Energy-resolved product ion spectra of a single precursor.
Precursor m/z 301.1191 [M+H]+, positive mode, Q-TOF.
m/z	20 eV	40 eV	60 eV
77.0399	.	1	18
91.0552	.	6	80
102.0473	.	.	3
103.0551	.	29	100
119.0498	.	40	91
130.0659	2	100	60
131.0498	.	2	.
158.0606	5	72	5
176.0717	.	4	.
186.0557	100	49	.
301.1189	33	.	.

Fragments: 186.0557 C11H8NO2+; 158.0606 C10H8NO+; 130.0659 C9H8N+; 91.0552 C7H7+; 77.0399 C6H5+
Formula: C16H16N2O4
Name: 1-[5-(4-methylphenyl)-1,3-oxazole-4-carbonyl]pyrrolidine-3-carboxylic acid
Smiles: Cc1ccc(-c2ocnc2C(=O)N2CCC(C(=O)O)C2)cc1
